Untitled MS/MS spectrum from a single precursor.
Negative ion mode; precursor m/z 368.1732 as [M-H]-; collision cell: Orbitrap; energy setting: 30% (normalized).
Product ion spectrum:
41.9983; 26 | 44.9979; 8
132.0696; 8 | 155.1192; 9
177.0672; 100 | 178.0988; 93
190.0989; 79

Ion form [M-H]-; neutral M computed as 368.1732 + 1.0073 = 369.1805.
Got 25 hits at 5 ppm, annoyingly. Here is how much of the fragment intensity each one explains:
C19H23N5O3 +1.0 ppm, 100%
C16H24FN5O4 -2.0 ppm, 100%
C17H28N3O4P -3.4 ppm, 100%
C13H24N9O2P +3.8 ppm, 100%
Result: C19H23N5O3 (+1.0 ppm, RDBE 11). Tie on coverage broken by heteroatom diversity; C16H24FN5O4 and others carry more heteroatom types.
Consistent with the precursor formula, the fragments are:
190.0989 C10H12N3O-, loss of C9H10N2O2
178.0988 C9H12N3O-, loss of C10H10N2O2
177.0672 C9H9N2O2-, loss of C10H13N3O
132.0696 C8H8N2-, loss of C11H14N3O3
41.9983 CNO-, loss of C18H22N4O2; cyanate
The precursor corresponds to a C19H23N5O3 species with structure C1Cc2cc(C(=O)N3CCC(C4CC4)C3c3n[nH]c(=O)n3C)cnc2CO1.
